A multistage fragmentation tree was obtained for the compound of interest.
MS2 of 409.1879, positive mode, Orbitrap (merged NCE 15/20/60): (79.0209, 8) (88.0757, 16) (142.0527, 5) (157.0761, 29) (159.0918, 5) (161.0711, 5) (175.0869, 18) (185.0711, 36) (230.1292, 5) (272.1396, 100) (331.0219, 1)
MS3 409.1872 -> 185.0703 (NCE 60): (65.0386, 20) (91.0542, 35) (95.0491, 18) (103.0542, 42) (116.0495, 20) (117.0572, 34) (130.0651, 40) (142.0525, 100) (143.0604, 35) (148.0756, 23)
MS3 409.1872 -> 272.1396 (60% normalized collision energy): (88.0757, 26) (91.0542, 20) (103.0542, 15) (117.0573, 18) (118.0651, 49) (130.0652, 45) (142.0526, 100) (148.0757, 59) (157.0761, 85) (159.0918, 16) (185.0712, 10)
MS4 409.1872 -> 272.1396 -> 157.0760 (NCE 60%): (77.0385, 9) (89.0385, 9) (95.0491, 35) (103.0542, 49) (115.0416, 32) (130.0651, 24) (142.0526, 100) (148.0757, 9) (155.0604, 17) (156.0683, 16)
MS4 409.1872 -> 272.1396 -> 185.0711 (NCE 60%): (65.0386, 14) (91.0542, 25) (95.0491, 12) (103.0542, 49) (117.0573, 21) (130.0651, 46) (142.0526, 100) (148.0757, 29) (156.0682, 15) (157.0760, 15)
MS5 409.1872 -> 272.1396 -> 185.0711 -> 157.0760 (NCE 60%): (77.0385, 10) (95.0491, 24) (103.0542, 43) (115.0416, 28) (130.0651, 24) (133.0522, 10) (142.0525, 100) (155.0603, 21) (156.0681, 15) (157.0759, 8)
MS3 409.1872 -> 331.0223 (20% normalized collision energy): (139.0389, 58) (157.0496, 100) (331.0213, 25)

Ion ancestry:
C22H25N4O4+ -(C11H16N2O3)-> C11H9N2O+
C22H25N4O4+ -(C7H7NO2)-> C15H18N3O2+ -(C5H9NO2)-> C10H9N2+
C22H25N4O4+ -(C7H7NO2)-> C15H18N3O2+ -(C4H9NO)-> C11H9N2O+ -(CO)-> C10H9N2+
Adduct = [M+H]+
Formula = C22H24N4O4
Smiles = Cc1cc(C(C)Nc2ccccc2C(=O)O)c2nc(N3CCOCC3)cc(=O)n2c1
